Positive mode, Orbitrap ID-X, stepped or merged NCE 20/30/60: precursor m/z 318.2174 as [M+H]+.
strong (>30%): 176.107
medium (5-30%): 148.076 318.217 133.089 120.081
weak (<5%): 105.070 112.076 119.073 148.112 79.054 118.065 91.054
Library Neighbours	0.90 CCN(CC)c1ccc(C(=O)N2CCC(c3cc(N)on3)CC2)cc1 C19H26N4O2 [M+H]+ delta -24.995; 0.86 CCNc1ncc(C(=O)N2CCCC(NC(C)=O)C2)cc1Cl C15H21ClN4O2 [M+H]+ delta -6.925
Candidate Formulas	C18H27N3O2 (-0.6 ppm), C13H28ClN7 (+2.1 ppm), C13H27F4N3O (+3.5 ppm), C11H24FN9O (+4.2 ppm), C15H28FN3O3 (-4.2 ppm); 7 CHNOPSFCl formulas within 5 ppm
Formula	C18H27N3O2
Fragments	176.107 C11H14NO+, 148.112 C10H14N+, 148.076 C9H10NO+, 133.089 C9H11N+, 120.081 C8H10N+, 119.073 C8H9N+, 112.076 C6H10NO+, 105.070 C8H9+
Groups	amide; tertiary amine; aniline nitrogen; benzene ring; piperazine; morpholine
Smiles	CCN(CC)c1ccc(C(=O)N2CCN3CCOCC3C2)cc1
Name	N,N-diethyl-4-{octahydropyrazino[2,1-c][1,4]oxazine-8-carbonyl}aniline
